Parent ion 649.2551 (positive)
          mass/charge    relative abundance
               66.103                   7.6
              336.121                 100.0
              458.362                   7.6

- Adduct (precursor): [2M+Na]+
- Formula: C16H16FN5O
- How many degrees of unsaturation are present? 11
- Instrument: Bruker timsTOF Pro 2
- Energy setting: 40 eV
- CCS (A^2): 236.3
